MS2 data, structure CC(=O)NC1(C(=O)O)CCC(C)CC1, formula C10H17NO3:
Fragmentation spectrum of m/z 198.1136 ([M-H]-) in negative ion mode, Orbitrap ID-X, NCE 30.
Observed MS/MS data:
1) Peak: 41.003, Intensity: 2
2) Peak: 58.029, Intensity: 18
3) Peak: 130.050, Intensity: 3
4) Peak: 136.113, Intensity: 2
5) Peak: 154.123, Intensity: 53
6) Peak: 156.102, Intensity: 100
7) Peak: 198.113, Intensity: 18
